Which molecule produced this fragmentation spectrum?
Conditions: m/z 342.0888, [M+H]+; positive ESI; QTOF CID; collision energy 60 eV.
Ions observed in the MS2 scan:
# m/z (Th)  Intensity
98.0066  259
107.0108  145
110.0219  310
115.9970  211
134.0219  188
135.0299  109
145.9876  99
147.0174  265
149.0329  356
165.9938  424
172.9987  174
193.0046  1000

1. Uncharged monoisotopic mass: 341.0810
2. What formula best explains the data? C15H14F3N3OS
3. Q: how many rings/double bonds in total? 9
4. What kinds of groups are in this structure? amide; thioether; benzene ring; pyrimidine; trifluoromethyl
5. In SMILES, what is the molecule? Cc1ccc(NC(=O)CSc2nccc(C(F)(F)F)n2)c(C)c1
